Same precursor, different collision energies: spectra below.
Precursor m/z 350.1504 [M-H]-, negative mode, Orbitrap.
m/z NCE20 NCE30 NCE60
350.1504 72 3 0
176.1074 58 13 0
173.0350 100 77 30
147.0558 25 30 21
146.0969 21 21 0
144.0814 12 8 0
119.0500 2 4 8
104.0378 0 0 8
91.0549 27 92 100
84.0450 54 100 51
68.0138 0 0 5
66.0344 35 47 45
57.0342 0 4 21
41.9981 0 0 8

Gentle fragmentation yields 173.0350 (C9H5N2O2-) as the main ion, while stronger fragmentation makes 91.0549 (C7H7-) the main ion.
Assigned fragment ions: 176.1074 C11H14NO-; 173.0350 C9H5N2O2-; 147.0558 C8H7N2O-; 146.0969 C10H12N-; 144.0814 C10H10N-; 91.0549 C7H7-; 84.0450 C4H6NO-; 66.0344 C4H4N-
Suggest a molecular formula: C20H21N3O3
Assigned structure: Cc1nc2cc(NC(=O)N3CCOC(Cc4ccccc4)C3)ccc2o1
